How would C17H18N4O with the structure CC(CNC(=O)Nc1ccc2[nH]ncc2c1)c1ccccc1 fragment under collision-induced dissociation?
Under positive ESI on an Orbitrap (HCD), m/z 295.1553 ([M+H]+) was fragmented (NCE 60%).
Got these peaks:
80.0492 16
91.0540 100 C7H7+
107.0602 44
117.0446 11 C7H5N2+
132.0555 6 C7H6N3+
133.0634 7 C7H7N3+
134.0712 48 C7H8N3+
160.0506 7 C8H6N3O+
